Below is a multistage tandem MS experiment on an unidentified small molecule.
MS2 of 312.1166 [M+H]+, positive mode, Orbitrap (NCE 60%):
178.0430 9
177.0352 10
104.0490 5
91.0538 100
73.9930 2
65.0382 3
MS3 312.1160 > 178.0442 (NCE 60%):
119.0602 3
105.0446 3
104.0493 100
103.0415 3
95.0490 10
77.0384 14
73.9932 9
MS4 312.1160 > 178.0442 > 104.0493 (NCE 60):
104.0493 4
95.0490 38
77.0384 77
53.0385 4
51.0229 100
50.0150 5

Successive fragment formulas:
C17H18N3OS+ -(C9H10O)-> C8H8N3S+
Formula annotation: C17H17N3OS
Please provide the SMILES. OCCn1c(SCc2ccccc2)nnc1-c1ccccc1
